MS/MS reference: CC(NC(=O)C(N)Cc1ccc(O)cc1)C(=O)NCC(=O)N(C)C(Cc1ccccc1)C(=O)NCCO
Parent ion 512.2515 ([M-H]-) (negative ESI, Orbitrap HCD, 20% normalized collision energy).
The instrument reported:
tall (above 30% of base peak): m/z 308.124, 321.155 [C15H21N4O4-], 512.249
medium (5-30%): m/z 178.087 [C10H12NO2-], 235.108 [C12H15N2O3-], 251.103, 290.113 [C14H16N3O4-]
short (below 5%): m/z 179.082 [C9H11N2O2-], 278.150 [C14H20N3O3-], 333.155 [C16H21N4O4-], 451.197 [C24H27N4O5-]
